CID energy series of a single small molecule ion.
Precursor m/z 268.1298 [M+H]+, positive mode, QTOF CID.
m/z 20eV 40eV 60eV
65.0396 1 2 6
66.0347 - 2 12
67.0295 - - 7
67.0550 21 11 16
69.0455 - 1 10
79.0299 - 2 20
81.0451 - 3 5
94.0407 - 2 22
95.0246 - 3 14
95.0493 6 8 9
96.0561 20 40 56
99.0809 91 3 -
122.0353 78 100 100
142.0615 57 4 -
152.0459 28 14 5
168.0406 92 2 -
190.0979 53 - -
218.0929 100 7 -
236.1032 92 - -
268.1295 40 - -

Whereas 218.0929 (C11H12N3O2+) is the most intense fragment under gentle conditions, 122.0353 (C5H4N3O+) prevails under harsh ones.
1. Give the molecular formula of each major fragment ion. 236.1032 C11H14N3O3+, 218.0929 C11H12N3O2+, 190.0979 C10H12N3O+, 168.0406 C6H6N3O3+, 152.0459 C6H6N3O2+, 142.0615 C5H8N3O2+, 122.0353 C5H4N3O+, 99.0809 C6H11O+
2. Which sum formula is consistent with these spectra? C12H17N3O4
3. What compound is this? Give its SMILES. COC(C(=O)Nc1ccn(CC(=O)O)n1)C1CCC1
